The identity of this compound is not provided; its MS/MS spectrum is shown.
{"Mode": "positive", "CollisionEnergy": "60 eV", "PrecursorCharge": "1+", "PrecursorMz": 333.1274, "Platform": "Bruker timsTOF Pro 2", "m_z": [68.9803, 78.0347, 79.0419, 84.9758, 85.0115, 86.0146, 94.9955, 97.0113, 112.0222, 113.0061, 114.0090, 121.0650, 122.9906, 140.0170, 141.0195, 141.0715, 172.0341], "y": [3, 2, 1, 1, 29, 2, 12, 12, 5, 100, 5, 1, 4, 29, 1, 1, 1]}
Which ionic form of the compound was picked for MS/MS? [M+H]+
Formula: C17H20N2O3S
Give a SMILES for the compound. COc1cccc(C2CN(Cc3cc(C(N)=O)cs3)CCO2)c1
